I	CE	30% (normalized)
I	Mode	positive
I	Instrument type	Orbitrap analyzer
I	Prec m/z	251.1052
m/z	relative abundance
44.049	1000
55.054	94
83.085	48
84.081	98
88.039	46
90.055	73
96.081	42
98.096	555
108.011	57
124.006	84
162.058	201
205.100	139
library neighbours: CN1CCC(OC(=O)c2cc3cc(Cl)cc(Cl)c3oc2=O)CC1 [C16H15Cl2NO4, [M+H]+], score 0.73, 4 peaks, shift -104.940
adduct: [M+H]+
formula: C9H18N2O4S
fragments: 205.100 C8H17N2O2S+; 162.058 C6H12NO2S+; 98.096 C6H12N+; 84.081 C5H10N+; 44.049 C2H6N+
neutral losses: CH2O2 (formic acid (or H2O + CO)) to 205.100
groups: carboxylic acid; sulfonamide; piperidine
smiles: N1(S(=O)(=O)N(C)CC(=O)O)CCCCC1C
